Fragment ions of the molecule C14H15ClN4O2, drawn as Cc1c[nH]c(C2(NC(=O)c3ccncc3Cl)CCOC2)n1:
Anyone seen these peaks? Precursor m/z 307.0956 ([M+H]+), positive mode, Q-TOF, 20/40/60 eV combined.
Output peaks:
TALL, 30-100%: 123.0920 / 151.0872 / 307.0962. MEDIUM, 5-30%: 95.0609 / 109.0764 / 121.0765 / 122.0838 / 123.0556. SHORT, 0-5%: 83.0609 / 111.9952 / 133.0766 / 139.9901.
